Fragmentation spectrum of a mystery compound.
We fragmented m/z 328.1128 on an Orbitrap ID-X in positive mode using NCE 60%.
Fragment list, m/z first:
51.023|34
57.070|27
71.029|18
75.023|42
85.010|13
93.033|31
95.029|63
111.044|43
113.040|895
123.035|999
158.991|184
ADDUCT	[M+H]+
FORMULA	C14H18FN3O3S
GROUPS	sulfonamide, benzene ring, aryl fluoride
SMILES	CN(Cc1noc(C(C)(C)C)n1)S(=O)(=O)c1ccc(F)cc1
